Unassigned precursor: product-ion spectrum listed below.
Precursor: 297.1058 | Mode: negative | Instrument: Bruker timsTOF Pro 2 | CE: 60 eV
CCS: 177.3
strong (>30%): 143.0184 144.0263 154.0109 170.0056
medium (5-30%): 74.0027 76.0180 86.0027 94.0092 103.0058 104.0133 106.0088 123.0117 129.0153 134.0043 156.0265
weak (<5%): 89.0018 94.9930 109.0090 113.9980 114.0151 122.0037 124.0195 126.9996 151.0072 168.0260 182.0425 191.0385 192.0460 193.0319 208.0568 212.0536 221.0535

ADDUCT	[M-H]-
FORMULA	C14H16F2N2O3
SMILES	CC(=O)N1CCC(C)(C(=O)Nc2cc(F)cc(F)c2O)C1
